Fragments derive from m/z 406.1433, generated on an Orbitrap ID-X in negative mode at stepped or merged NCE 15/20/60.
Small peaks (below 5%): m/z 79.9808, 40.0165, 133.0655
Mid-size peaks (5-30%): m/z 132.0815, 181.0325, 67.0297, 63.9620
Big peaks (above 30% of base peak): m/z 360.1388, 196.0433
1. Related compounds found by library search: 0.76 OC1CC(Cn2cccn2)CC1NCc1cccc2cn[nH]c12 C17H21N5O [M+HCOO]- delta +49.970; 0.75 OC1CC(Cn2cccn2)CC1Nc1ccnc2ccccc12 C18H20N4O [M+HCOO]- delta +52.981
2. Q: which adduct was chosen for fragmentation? [M+HCOO]-
3. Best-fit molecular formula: C18H23N3O3S
4. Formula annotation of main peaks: 360.1388 C18H22N3O3S-, 196.0433 C9H10NO2S-, 132.0815 C9H10N-
5. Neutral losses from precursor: CH2O2 (formic acid from the adduct) to 360.1388
6. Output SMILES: O=S(=O)(NC1CC(Cn2cccn2)CC1O)c1cccc(C2CC2)c1
